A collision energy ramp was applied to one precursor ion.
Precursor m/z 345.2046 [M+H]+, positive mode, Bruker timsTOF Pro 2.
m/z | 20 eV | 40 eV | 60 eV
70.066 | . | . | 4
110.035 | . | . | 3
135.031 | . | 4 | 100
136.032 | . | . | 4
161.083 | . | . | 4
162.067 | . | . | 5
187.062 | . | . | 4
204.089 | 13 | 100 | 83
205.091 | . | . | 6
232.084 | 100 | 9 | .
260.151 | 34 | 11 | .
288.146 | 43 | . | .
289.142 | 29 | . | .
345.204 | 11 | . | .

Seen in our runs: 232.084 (C10H10N5O2+) tops the low-energy scan, 135.031 (C5H3N4O+) tops the high-energy scan.
{"fragments": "289.142 C13H17N6O2+; 288.146 C14H18N5O2+; 260.151 C13H18N5O+; 232.084 C10H10N5O2+; 204.089 C9H10N5O+; 135.031 C5H3N4O+", "formula": "C17H24N6O2", "smiles": "CC(C)(C)n1ncc2c(=O)[nH]c(N3CCCC3C(=O)NC3CC3)nc21"}
